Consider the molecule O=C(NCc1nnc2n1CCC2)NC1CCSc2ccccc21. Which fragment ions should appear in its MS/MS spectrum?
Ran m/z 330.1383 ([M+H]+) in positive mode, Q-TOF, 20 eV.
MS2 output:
- major, 30-100%: 182.104 [C7H12N5O+]; 165.077 [C7H9N4O+]; 139.098 [C6H11N4+]
- moderate, 5-30%: 330.138 [C16H20N5OS+]; 149.042 [C9H9S+]; 122.072 [C6H8N3+]
CCS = 179.2
